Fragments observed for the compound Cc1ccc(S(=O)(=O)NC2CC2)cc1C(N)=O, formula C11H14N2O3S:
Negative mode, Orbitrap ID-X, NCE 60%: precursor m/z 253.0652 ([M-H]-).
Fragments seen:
41.998  100 CNO-, 63.962  46, 64.970  15 HO2S-, 134.060  17
